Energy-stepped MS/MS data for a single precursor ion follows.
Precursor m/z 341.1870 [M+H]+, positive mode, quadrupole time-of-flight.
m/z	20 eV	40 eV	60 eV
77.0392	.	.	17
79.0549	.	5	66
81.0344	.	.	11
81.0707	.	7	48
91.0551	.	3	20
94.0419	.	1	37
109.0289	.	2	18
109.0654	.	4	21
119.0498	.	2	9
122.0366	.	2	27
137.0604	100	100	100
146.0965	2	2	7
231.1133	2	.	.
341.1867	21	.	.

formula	C20H24N2O3
smiles	CC(C)c1occc1C(=O)N(C)C1CCCN(c2ccccc2)C1=O
